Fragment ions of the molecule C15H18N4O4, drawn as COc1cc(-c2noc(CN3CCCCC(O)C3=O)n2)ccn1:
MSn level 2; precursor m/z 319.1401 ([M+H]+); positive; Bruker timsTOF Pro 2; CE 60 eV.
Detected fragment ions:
76.018 <119> [C5H2N+]
80.049 <42> [C5H6N+]
92.037 <187>
103.029 <812>
105.045 <34>
107.060 <27>
109.053 <24>
119.025 <71> [C6H3N2O+]
120.032 <179> [C6H4N2O+]
135.056 <999> [C7H7N2O+]
136.027 <21> [C6H4N2O2+]
151.050 <176> [C7H7N2O2+]
178.061 <20> [C8H8N3O2+]
Ion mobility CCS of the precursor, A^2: 180.3
